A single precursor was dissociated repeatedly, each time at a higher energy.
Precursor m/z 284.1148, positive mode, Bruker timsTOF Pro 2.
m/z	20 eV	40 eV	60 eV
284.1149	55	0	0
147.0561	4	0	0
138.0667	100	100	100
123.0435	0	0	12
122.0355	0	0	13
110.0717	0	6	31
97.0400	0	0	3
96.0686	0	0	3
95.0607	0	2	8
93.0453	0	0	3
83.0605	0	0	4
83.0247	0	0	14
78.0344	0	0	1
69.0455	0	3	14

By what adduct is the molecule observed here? [M+H]+. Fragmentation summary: 138.0667 C6H8N3O+, 122.0355 C5H4N3O+, 110.0717 C5H8N3+, 83.0247 C3H3N2O+, 69.0455 C3H5N2+. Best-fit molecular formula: C14H13N5O2. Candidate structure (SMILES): Cc1cc(NC(=O)c2cc(-c3cccnc3)on2)n(C)n1. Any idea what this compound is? N-(1,3-dimethyl-1H-pyrazol-5-yl)-5-(pyridin-3-yl)-1,2-oxazole-3-carboxamide.
